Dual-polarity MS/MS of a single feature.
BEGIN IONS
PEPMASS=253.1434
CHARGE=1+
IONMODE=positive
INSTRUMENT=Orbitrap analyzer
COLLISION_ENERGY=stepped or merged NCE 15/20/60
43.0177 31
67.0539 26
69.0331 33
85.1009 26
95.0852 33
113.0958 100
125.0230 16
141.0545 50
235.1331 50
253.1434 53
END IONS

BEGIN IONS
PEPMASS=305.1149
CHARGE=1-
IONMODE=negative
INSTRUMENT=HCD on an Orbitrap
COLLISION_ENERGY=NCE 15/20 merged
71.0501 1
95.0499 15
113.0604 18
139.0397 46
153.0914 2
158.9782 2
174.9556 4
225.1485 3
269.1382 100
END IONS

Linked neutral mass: 270.1467 from 253.1434 as [M+H-H2O]+, 270.1455 from 305.1149 as [M+Cl]-
1. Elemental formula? C14H22O5
2. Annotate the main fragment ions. from the [M+H-H2O]+ precursor, 235.1331 C14H19O3+; 141.0545 C7H9O3+; 113.0958 C7H13O+; 95.0852 C7H11+; 69.0331 C4H5O+
3. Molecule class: Pyranones and derivatives
4. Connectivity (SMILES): Cc1c(O)cc(CC(O)C(C)C(O)C(C)C)oc1=O
